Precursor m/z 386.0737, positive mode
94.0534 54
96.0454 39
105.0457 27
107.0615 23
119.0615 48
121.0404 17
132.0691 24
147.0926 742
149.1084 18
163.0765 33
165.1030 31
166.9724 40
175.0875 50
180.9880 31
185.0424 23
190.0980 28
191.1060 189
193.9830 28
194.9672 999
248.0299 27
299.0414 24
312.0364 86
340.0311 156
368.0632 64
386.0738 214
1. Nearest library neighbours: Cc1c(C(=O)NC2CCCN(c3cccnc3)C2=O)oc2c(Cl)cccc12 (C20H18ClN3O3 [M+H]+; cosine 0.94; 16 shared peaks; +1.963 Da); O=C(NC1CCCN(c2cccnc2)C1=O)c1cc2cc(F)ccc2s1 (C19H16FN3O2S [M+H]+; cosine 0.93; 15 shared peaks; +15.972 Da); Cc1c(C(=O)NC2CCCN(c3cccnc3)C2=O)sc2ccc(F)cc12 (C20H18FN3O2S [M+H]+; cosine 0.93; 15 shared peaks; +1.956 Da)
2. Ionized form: [M+H]+
3. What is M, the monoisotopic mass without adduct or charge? 385.0652
4. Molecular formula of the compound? C19H16ClN3O2S
5. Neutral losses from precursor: H2O (water) to 368.0632
6. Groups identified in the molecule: amide; lactam; benzene ring; pyridine; thiophene; aryl chloride
7. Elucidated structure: O=C(NC1CCCN(c2cccnc2)C1=O)c1sc2ccccc2c1Cl
8. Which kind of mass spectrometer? Bruker timsTOF Pro 2
9. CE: 40 eV
10. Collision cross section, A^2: 194.1
